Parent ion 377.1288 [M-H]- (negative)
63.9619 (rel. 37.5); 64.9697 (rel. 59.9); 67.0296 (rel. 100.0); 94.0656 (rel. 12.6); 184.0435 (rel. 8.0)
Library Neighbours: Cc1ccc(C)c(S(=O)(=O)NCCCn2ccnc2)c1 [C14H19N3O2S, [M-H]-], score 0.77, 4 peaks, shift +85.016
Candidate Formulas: C17H22N4O4S (-0.3 ppm), C15H24FN2O6P (+1.3 ppm), C16H26O8S (+3.3 ppm), C23H17F3N2 (+4.5 ppm); 65 CHNOPSFCl formulas within 5 ppm
Formula: C17H22N4O4S
Smiles: CN(C)c1cccc(S(=O)(=O)N2CCCC(n3cc(C(=O)O)cn3)C2)c1
Instrument: Orbitrap ID-X
Collision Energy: 60% (normalized)
